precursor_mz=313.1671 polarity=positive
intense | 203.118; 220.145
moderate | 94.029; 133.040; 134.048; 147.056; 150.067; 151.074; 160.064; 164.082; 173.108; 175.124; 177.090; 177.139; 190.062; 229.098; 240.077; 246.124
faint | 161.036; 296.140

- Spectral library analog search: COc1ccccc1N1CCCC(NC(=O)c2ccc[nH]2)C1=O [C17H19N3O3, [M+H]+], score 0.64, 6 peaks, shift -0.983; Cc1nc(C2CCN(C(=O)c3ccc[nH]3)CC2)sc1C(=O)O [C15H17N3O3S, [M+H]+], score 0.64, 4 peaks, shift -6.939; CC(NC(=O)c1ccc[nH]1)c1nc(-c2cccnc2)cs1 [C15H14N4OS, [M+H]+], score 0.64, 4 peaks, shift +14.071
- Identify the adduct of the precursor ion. [M+H]+
- Candidate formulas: C17H20N4O2 (+3.8 ppm), C17H28OS2 (+5.3 ppm), C9H24N6O4S (+5.9 ppm); 30 CHNOPSFCl formulas within 10 ppm
- Candidate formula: C17H20N4O2
- Molecular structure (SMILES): NC(=O)c1ccc(NC(=O)c2ccc[nH]2)cc1N1CCCCC1
- Instrument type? Bruker timsTOF Pro 2
- CE: 40 eV
- Collision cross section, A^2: 183.5
